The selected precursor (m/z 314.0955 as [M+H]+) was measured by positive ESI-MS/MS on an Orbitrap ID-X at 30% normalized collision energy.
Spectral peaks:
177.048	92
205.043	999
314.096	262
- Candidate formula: C16H15N3O2S
- Calculate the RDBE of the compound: 11
- Write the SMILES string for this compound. c1(C)cc(C)nc2sc(C(=O)Nc3cccc(O)c3)c(N)c12
